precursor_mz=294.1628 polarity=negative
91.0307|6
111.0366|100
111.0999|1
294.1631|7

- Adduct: [M-H]-
- Exact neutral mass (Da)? 295.1696
- Give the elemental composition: C15H22FN3O2
- Which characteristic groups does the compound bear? urea; pyridine; aryl fluoride
- Annotated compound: 3-{[(2S,3R)-2-tert-butyloxolan-3-yl]methyl}-1-(3-fluoropyridin-4-yl)urea
- Give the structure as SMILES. CC(C)(C)C1OCCC1CNC(=O)Nc1ccncc1F
- MS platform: Bruker timsTOF Pro 2
- Collision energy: stepped 20/40/60 eV
- Collision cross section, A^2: 174.4
